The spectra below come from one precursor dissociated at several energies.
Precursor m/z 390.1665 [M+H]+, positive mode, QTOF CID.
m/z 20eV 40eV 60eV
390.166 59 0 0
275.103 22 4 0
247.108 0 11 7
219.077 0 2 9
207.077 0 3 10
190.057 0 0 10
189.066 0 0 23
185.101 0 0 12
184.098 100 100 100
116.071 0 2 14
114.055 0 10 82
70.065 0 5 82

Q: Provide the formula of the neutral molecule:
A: C19H23N3O6
Q: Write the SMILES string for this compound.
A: COc1cc2ncn(CCCC(=O)N3CCCC3C(=O)O)c(=O)c2cc1OC
Q: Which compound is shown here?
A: (2R)-1-[4-(6,7-dimethoxy-4-oxo-3,4-dihydroquinazolin-3-yl)butanoyl]pyrrolidine-2-carboxylic acid
